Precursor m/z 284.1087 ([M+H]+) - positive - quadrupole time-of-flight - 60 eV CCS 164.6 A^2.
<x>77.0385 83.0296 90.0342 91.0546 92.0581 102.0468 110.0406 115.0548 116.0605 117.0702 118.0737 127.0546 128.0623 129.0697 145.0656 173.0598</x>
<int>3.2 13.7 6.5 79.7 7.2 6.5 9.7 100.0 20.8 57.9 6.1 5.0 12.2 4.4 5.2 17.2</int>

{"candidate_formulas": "C8H17N3O8 (-0.5 ppm), C17H14FNO2 (+2.0 ppm), C7H12F3N7O2 (+3.4 ppm); 27 CHNOPSFCl formulas within 10 ppm", "formula": "C17H14FNO2", "fragments": "173.0598 C11H9O2+, 128.0623 C10H8+, 127.0546 C10H7+, 117.0702 C9H9+, 115.0548 C9H7+, 110.0406 C6H5FN+, 102.0468 C8H6+, 90.0342 C6H4N+", "diagnostic_ions": "77.0385 = phenyl", "smiles": "c1(C)c(C(=O)Nc2ccccc2F)oc2ccc(C)cc12"}
